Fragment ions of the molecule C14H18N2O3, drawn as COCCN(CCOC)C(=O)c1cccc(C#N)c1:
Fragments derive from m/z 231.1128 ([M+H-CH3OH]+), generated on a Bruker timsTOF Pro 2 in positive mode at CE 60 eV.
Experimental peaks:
{(74.015, 5) (75.023, 22) (76.018, 7) (89.039, 2) (102.034, 100) (116.049, 3)}
CCS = 152.0
